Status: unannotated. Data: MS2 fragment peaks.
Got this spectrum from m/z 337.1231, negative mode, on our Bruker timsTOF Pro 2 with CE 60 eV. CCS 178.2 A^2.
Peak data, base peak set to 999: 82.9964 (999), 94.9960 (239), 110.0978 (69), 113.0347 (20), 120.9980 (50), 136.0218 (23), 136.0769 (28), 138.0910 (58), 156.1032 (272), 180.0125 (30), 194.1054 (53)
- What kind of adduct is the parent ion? [M-H]-
- What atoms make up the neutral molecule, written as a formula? C16H22N2O4S
- Annotated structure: CC(NC(=O)c1cccs1)C(=O)N1CCCCC1CCC(=O)O
- Annotated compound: 3-(1-{2-[(thiophen-2-yl)formamido]propanoyl}piperidin-2-yl)propanoic acid
